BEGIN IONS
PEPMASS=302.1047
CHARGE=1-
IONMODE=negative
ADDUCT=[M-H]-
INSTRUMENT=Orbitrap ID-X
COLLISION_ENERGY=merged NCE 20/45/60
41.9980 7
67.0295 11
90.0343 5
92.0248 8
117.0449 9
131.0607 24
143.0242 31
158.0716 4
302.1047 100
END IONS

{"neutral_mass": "303.1120", "formula": "C17H13N5O", "rdbe": "14", "groups": "amide; nitrile; benzene ring; pyrazole; pyrimidine", "smiles": "c1(C#N)cccc(NC(=O)c2cc(C3CC3)n3nccc3n2)c1", "name": "N-(3-CYANOPHENYL)-7-CYCLOPROPYLPYRAZOLO[1,5-A]PYRIMIDINE-5-CARBOXAMIDE"}
